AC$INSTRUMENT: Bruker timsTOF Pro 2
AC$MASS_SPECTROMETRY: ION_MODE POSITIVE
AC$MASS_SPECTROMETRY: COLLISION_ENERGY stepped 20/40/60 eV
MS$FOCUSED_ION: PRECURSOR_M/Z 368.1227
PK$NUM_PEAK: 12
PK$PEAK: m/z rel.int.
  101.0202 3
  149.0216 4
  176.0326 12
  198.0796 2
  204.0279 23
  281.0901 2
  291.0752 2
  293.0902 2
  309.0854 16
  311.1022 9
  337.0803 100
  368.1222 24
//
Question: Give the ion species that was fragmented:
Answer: [M+H]+
Question: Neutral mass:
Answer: 367.1144
Question: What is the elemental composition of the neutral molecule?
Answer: C17H16F3N3O3
Question: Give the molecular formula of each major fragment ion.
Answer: 337.0803 C16H12F3N2O3+, 309.0854 C15H12F3N2O2+, 204.0279 C8H5F3NO2+
Question: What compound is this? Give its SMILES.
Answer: CNC(=O)c1ccc(C)c(NC(=O)c2ccnc(OCC(F)(F)F)c2)c1
